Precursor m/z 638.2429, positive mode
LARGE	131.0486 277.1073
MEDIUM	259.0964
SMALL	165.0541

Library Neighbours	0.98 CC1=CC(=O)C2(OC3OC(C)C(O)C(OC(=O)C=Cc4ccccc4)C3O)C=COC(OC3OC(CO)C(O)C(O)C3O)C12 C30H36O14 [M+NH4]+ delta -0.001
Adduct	[M+NH4]+
Neutral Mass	620.2105
Formula	C30H36O14
Smiles	CC1=CC(=O)C2(OC3OC(C)C(O)C(O)C3OC(=O)C=Cc3ccccc3)C=COC(OC3OC(CO)C(O)C(O)C3O)C12
Instrument	Orbitrap ID-X
Collision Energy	NCE 20
